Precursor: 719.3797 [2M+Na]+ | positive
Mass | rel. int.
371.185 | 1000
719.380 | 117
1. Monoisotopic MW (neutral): 348.1950
2. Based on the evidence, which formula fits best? C21H24N4O
3. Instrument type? Bruker timsTOF Pro 2
4. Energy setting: 20 eV
5. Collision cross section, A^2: 280.7
